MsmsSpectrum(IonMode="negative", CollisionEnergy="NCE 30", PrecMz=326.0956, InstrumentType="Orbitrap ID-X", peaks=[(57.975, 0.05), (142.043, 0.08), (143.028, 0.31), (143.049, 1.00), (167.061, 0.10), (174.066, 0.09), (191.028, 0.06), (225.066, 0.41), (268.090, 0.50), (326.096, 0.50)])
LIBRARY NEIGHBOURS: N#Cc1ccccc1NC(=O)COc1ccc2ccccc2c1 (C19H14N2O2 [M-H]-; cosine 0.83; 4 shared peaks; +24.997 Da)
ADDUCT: [M-H]-
NEUTRAL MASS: 327.1041
FORMULA: C17H17N3O2S
PRECURSOR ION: C17H16N3O2S-
FRAGMENTS: 268.090 C15H14N3S-; 143.049 C10H7O-; 142.043 C5H8N3S-
RDBE: 11
SMILES: CC(C)c1nnc(NC(=O)COc2ccc3ccccc3c2)s1
